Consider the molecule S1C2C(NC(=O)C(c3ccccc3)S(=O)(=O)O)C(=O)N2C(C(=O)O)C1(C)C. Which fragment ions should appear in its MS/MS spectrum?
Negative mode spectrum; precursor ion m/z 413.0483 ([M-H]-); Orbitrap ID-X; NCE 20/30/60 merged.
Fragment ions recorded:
| m/z | rel. int. | ion |
|---|---|---|
| 80.9646 | 100 | HO3S- |
| 413.0476 | 39 | C16H17N2O7S2- |
| 79.9569 | 37 | O3S- |
| 254.0120 | 19 | C10H8NO5S- |
| 146.0605 | 15 | C9H8NO- |
| 210.0222 | 11 | C9H8NO3S- |
| 116.0501 | 10 | C8H6N- |
| 335.0700 | 7 | C15H15N2O5S- |
| 196.9906 | 5 | C8H5O4S- |
| 291.0800 | 3 | C14H15N2O3S- |
| 309.0906 | 3 | C14H17N2O4S- |
| 119.0498 | 3 | C8H7O- |
